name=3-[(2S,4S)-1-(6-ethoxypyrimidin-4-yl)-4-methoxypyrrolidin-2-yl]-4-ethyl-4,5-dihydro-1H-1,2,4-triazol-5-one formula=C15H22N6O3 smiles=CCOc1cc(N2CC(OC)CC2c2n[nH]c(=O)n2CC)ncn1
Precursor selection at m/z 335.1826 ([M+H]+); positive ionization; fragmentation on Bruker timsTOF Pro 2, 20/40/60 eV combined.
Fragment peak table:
|Peak m/z|Rel. Int.|
|---:|---:|
|118.0311|56|
|124.0414|82|
|135.0562|36|
|136.0517|115|
|162.0673|468|
|164.0829|66|
|168.0777|46|
|194.0936|276|
|222.1244|57|
|275.1260|29|
|307.1523|94|
|335.1833|1000|
Ion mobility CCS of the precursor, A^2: 181.4
